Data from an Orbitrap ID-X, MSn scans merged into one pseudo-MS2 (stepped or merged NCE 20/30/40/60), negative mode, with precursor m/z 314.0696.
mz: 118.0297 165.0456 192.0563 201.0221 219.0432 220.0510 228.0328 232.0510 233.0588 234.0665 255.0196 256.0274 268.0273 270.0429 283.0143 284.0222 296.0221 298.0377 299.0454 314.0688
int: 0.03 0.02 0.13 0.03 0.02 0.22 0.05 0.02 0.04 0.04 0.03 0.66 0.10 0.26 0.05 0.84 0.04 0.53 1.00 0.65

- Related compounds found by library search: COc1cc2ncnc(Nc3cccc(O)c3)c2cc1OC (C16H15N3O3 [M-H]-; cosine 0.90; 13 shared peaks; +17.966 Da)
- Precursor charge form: [M-H]-
- Give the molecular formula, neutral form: C16H14ClN3O2
- Major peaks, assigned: 299.0454 C15H10ClN3O2-; 298.0377 C15H9ClN3O2-; 284.0222 C14H7ClN3O2-; 270.0429 C14H9ClN3O-; 256.0274 C13H7ClN3O-
- Predicted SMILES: COc1cc2ncnc(Nc3cccc(Cl)c3)c2cc1OC
- What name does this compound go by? Tyrphostin
